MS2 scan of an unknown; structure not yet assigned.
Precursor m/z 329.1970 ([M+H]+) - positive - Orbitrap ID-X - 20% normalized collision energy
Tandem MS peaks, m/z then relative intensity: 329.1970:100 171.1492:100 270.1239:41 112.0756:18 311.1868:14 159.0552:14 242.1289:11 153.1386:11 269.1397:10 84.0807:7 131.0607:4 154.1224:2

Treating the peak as [M+H]+ leaves a neutral of 329.1970 - 1.0073 = 328.1897 Da.
Filtering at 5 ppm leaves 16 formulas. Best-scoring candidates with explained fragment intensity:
C18H24N4O2 -0.6 ppm, 100%
C9H26FN8O2P -1.0 ppm, 94%
C10H26ClFN8O -1.5 ppm, 79%
Taking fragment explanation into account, C18H24N4O2 ranks highest (-0.6 ppm; RDBE 9).
Identify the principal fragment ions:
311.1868 C18H23N4O+, loss of water (H2O)
270.1239 C15H16N3O2+, loss of C3H9N
171.1492 C9H19N2O+, loss of C9H6N2O
159.0552 C9H7N2O+, loss of C9H18N2O
112.0756 C6H10NO+, loss of C12H15N3O
Fragments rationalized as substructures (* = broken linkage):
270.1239 *C(=O)C1CCCN(C(=O)Cc2ccc3cn[nH]c3c2)C1
171.1492 *N1CCCC(C(=O)NCCC)C1
159.0552 *C(=O)Cc1ccc2cn[nH]c2c1
What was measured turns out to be C(CC)NC(=O)C1CCCN(C(=O)Cc2ccc3cn[nH]c3c2)C1, i.e. C18H24N4O2.
Caveat: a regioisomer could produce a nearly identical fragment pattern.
